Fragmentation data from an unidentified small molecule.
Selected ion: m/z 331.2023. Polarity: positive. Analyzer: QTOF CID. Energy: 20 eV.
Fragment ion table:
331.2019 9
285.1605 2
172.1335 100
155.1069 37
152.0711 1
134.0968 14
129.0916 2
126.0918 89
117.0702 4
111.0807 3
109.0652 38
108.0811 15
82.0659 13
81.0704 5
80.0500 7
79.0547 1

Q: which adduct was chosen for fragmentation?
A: [M+H]+
Q: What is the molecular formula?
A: C19H26N2O3
Q: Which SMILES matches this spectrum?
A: CCOC1CC(NC(=O)NC2Cc3ccccc3C2)C12CCCO2
